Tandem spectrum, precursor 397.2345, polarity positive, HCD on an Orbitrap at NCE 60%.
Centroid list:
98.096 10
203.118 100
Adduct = [M+H]+
Formula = C21H28N6O2
Precursor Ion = C21H29N6O2+
Fragments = 203.118 C12H15N2O+, 98.096 C6H12N+
Smiles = NC(=O)c1cc(C2CCCN(C(=O)c3ccc(N4CCCCCC4)nc3)C2)[nH]n1
